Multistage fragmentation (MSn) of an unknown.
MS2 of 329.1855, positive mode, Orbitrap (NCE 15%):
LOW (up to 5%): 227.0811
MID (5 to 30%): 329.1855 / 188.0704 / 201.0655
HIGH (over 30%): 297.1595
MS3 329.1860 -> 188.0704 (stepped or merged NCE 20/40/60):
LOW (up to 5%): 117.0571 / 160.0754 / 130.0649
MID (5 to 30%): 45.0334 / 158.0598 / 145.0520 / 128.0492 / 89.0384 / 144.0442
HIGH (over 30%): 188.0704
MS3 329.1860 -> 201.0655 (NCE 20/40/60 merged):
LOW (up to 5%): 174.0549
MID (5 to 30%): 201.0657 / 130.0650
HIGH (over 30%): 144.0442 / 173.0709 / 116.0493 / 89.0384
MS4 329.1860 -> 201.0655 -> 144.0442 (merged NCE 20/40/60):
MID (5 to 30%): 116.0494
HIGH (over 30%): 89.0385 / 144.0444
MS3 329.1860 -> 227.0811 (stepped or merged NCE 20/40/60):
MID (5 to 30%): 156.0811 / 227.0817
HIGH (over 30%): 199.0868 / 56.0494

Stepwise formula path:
C19H25N2O3+ -(C8H15NO)-> C11H10NO2+
C19H25N2O3+ -(C8H16O)-> C11H9N2O2+ -(C2H3NO)-> C9H6NO+
C19H25N2O3+ -(C6H14O)-> C13H11N2O2+
What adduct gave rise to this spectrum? [M+H]+. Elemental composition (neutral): C19H24N2O3. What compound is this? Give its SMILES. C1CCC(C)N(C(=O)Cn2cc(C(=O)OC)c3ccccc32)C1C.
